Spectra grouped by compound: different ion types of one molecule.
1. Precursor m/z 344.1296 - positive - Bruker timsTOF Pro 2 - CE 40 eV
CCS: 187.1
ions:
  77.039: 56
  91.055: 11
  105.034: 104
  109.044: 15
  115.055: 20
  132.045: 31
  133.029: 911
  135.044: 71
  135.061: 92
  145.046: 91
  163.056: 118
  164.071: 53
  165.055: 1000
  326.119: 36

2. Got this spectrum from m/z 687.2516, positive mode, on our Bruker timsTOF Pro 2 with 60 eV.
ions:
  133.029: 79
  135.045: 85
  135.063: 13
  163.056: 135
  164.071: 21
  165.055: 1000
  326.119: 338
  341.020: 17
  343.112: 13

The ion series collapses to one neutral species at 343.1223 from 344.1296 as [M+H]+, 343.1222 from 687.2516 as [2M+H]+.
- What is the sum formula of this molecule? C19H18FNO4
- Which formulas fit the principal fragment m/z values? from the [M+H]+ precursor, 163.056 C10H8FO+, 145.046 C10H6F+, 135.061 C9H8F+, 135.044 C8H7O2+, 133.029 C8H5O2+
- Best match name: 5-({[2-(3-fluorophenyl)cyclopropyl]formamido}methyl)-2-methoxybenzoic acid
- Translate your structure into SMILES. c1cc(CNC(=O)C2CC2c2cccc(F)c2)cc(C(=O)O)c1OC
